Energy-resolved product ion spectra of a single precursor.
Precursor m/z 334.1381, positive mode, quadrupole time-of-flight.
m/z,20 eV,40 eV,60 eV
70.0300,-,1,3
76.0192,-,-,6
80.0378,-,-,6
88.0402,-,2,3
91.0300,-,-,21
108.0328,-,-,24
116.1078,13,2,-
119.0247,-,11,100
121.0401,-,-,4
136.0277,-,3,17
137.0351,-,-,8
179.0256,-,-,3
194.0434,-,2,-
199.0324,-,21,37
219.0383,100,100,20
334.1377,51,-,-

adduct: [M+H]+
fragments: 219.0383 C8H6F3N2O2+, 116.1078 C6H14NO+
formula: C14H18F3N3O3
smiles: CCC1COCCN1C(=O)Nc1ccnc(OCC(F)(F)F)c1
name: 3-ethyl-N-[2-(2,2,2-trifluoroethoxy)pyridin-4-yl]morpholine-4-carboxamide
